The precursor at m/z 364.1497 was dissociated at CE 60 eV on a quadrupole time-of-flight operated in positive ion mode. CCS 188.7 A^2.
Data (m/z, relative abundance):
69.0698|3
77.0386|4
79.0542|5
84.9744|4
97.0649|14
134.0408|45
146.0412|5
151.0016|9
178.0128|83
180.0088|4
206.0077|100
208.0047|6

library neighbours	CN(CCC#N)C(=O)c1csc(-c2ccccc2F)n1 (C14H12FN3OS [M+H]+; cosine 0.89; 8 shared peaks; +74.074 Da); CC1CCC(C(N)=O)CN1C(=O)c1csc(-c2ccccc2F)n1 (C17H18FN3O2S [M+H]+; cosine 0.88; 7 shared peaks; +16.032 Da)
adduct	[M+H]+
neutral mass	363.1417
formula	C18H22FN3O2S
rdbe	9
groups	amide, tertiary amine, benzene ring, thiazole, aryl fluoride
smiles	CN(C)C1(CNC(=O)c2csc(-c3ccc(F)cc3)n2)CCOCC1
name	N-{[4-(dimethylamino)oxan-4-yl]methyl}-2-(4-fluorophenyl)-1,3-thiazole-4-carboxamide
